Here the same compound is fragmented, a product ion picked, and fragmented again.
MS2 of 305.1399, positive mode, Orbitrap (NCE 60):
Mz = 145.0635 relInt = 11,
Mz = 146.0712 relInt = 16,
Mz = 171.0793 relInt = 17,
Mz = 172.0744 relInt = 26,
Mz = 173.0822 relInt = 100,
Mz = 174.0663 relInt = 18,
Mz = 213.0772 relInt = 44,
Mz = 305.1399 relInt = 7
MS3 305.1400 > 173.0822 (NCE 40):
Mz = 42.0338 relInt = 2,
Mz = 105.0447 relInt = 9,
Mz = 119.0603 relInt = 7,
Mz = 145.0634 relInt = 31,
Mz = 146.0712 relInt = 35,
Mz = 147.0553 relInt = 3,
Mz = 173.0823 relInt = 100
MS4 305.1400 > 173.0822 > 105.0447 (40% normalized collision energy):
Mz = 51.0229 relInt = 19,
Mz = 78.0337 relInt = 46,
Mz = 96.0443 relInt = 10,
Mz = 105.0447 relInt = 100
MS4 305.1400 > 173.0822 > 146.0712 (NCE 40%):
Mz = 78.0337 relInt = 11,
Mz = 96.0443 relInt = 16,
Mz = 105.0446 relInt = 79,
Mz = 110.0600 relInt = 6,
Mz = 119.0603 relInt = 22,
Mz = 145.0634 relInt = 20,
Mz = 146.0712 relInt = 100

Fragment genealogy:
C18H17N4O+ -(C9H8O)-> C9H9N4+ -(CHN)-> C8H8N3+
Question: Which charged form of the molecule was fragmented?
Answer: [M+H]+
Question: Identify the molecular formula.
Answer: C18H16N4O
Question: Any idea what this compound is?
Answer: 3-PHENYL-N-[2-(PYRIDIN-3-YL)PYRIMIDIN-5-YL]PROPANAMIDE
Question: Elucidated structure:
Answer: c1ccc(CCC(=O)Nc2cnc(-c3cccnc3)nc2)cc1
